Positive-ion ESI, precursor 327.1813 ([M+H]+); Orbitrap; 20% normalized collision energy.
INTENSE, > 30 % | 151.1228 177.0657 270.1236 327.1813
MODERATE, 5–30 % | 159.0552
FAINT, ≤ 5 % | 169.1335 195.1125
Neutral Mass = 326.1743
Fragments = 270.1236 C15H16N3O2+, 159.0552 C9H7N2O+, 151.1228 C9H15N2+
Formula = C18H22N4O2
Smiles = Cc1cc(C(=O)N2CCCC(C(=O)NC3CC3)C2)c2[nH]ncc2c1
